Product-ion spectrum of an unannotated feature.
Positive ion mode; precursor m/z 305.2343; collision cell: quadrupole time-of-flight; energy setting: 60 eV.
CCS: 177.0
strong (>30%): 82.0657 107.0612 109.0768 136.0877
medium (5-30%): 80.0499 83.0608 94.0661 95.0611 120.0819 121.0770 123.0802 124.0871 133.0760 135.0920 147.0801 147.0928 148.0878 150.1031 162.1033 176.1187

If [M+H]+ is correct, the neutral compound is 305.2343 - 1.0073 = 304.2270 Da.
Candidate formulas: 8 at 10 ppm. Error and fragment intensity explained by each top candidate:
C14H29FN4O2 -1.4 ppm, 18%
C17H28N4O +2.3 ppm, 100%
C15H33N2O2P -3.1 ppm, 18%
C10H25FN10 +7.4 ppm, 58%
C14H32N4OS -8.7 ppm, 18%
Formula C17H28N4O matches the most product ion signal (+2.3 ppm, 6 rings plus double bonds).
Annotated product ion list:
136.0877 C7H10N3+, loss of C10H19NO
109.0768 C6H9N2+, loss of C11H20N2O
107.0612 C6H7N2+, loss of C11H22N2O
82.0657 C5H8N+, loss of C12H21N3O
80.0499 C5H6N+, loss of C12H23N3O
Substructures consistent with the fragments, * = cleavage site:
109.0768 *c1nc(C)cnc1C
107.0612 *c1nc(C)cnc1C
82.0657 *C1CCN(*)CC1
80.0499 *C1CCN(*)CC1
Verdict: 1-(3,6-dimethylpyrazin-2-yl)-N-(3-methylbutan-2-yl)piperidine-4-carboxamide, formula C17H28N4O, SMILES Cc1cnc(C)c(N2CCC(C(=O)NC(C)C(C)C)CC2)n1.
This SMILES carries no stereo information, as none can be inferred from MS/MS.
